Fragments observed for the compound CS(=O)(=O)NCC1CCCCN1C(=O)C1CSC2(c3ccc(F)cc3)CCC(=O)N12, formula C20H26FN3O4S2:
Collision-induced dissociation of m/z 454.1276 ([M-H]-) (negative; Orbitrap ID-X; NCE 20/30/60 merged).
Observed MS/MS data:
dominant [> 30 %]: 93.9963 [CH4NO2S-] 191.0853 [C7H15N2O2S-] 202.0667 234.0387
intermediate [5–30 %]: 63.9620 [O2S-] 78.9854 [CH3O2S-] 91.9807 [CH2NO2S-] 193.0122 260.1067 [C10H18N3O3S-] 262.0336 342.1619 [C19H21FN3O2-] 454.1277 [C20H25FN3O4S2-]
